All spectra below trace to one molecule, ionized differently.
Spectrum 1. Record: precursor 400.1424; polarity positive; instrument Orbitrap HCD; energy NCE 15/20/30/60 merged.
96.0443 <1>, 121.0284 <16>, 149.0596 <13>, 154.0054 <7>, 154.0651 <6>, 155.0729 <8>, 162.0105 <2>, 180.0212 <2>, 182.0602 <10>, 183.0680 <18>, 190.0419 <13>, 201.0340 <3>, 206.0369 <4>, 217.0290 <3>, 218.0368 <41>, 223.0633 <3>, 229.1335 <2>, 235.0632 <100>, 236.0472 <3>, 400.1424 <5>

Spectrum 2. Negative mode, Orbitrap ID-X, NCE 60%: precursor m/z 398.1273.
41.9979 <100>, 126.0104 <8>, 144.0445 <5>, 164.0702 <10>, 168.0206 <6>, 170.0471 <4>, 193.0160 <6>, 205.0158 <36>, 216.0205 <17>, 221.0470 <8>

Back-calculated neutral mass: 399.1351 from 400.1424 as [M+H]+; 399.1346 from 398.1273 as [M-H]-.
formula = C21H22ClN3O3
fragments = from the [M-H]- precursor, 41.9979 CNO-
name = 8'-CHLORO-1-(4-ETHOXYBENZOYL)-3',4'-DIHYDRO-1'H-SPIRO[PIPERIDINE-4,2'-QUINAZOLIN]-4'-ONE
smiles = CCOc1ccc(C(=O)N2CCC3(CC2)NC(=O)c2cccc(Cl)c2N3)cc1
